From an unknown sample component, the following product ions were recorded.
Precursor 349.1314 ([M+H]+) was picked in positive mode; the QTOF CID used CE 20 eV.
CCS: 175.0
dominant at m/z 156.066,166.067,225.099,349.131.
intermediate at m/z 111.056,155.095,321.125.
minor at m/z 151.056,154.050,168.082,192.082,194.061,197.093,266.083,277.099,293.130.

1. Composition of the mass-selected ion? C16H18FN4O4+
2. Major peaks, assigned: 225.099 C9H13N4O3+, 194.061 C10H9FNO2+, 168.082 C9H11FNO+, 166.067 C9H9FNO+, 151.056 C9H8FO+
3. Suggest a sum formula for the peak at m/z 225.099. C9H13N4O3+
4. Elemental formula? C16H17FN4O4
5. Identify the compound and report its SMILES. O=C(c1cn(C2COCC2O)nn1)N1CCOc2cccc(F)c2C1
